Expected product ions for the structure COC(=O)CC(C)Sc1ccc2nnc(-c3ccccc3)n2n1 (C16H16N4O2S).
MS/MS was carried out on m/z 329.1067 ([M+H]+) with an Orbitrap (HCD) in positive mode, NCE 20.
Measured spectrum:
large [> 30 %]: 133.0313	101.0051
medium [5–30 %]: 329.1068	73.0102	41.0384
small [≤ 5 %]: 119.0157
